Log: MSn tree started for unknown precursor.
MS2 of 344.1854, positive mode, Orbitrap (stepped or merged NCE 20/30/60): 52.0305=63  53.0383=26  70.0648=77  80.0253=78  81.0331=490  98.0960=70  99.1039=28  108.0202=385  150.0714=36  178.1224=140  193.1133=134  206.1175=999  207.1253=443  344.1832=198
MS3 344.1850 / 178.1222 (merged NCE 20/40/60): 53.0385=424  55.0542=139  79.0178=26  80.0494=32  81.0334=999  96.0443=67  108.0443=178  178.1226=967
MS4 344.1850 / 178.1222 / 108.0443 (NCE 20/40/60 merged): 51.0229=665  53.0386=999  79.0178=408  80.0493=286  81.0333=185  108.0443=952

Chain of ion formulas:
C20H26NO4+, minus C9H10O3 gives C11H16NO+, minus C5H10 gives C6H6NO+
ADDUCT: [M+H]+
FORMULA: C20H25NO4
SMILES: CCOc1ccc(OCc2ccc(C(=O)N3CCC(C)CC3)o2)cc1
